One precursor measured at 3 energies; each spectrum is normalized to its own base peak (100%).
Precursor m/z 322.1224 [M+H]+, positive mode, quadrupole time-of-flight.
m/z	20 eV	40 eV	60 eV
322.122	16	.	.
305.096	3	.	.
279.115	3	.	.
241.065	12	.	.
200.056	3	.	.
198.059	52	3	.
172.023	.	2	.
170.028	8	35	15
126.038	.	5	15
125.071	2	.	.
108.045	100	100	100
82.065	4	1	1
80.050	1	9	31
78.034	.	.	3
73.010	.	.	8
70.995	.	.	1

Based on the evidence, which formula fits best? C15H19N3O3S. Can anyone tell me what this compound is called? ethyl 4-methyl-2-{1-[(1-methyl-1H-pyrrol-2-yl)formamido]ethyl}-1,3-thiazole-5-carboxylate. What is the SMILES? CCOC(=O)c1sc(C(C)NC(=O)c2cccn2C)nc1C.
